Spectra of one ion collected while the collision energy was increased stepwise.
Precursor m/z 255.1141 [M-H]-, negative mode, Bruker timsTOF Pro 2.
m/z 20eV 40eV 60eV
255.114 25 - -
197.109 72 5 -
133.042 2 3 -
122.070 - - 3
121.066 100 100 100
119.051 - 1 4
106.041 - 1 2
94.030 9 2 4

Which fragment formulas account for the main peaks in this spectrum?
197.109 C13H13N2-; 121.066 C8H9O-
Give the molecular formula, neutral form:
C15H16N2O2
Which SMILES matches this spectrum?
Cc1ccc(OCC(=O)Nc2cccnc2)c(C)c1
